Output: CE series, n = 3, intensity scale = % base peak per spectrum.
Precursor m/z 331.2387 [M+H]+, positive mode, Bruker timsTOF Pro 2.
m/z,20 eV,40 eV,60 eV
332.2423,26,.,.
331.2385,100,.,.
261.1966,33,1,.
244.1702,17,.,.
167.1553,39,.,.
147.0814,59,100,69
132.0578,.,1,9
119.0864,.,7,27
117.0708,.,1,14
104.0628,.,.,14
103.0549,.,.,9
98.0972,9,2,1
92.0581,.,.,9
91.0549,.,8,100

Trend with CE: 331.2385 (C20H31N2O2+) dominant early, 91.0549 (C7H7+) dominant late.
Q: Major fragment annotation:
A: 261.1966 C16H25N2O+, 244.1702 C16H22NO+, 167.1553 C10H19N2+, 147.0814 C10H11O+, 119.0864 C9H11+, 117.0708 C9H9+, 104.0628 C8H8+, 91.0549 C7H7+
Q: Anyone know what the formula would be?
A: C20H30N2O2
Q: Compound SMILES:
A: CC(C)C(=O)NCC1CCCN(C(=O)c2ccc(C(C)C)cc2)C1
